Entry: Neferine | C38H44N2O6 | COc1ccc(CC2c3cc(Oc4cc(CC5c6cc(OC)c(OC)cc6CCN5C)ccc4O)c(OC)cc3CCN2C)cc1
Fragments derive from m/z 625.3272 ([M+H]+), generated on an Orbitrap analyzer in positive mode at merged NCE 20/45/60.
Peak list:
abundant, over 30%: 206.1179 [C12H16NO2+]. less abundant, 5 to 30%: 121.0646 [C8H9O+] / 135.0802 [C9H11O+] / 174.0915 [C11H12NO+] / 176.1072 [C11H14NO+] / 189.0911 [C12H13O2+] / 190.0862 [C11H12NO2+] / 191.0939 [C11H13NO2+] / 251.1070 [C17H15O2+] / 266.1305 [C18H18O2+]. low abundance, up to 5%: 145.0644 [C10H9O+] / 145.0885 [C10H11N+] / 151.0752 [C9H11O2+] / 158.0723 [C11H10O+] / 162.0912 [C10H12NO+] / 174.0676 [C11H10O2+] / 175.0993 [C11H13NO+] / 239.1073 [C16H15O2+] / 254.1310 [C17H18O2+] / 625.3284 [C38H45N2O6+].
